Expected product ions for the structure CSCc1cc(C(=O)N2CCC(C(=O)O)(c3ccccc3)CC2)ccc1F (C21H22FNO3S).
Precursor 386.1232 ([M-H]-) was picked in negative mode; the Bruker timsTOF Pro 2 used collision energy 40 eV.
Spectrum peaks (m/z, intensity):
176.052 999
294.131 349
322.128 153
296.146 139
190.067 125
164.052 51
155.033 48
239.088 46
166.067 41
292.115 34
238.080 29
274.125 24
Ion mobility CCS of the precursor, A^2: 197.6
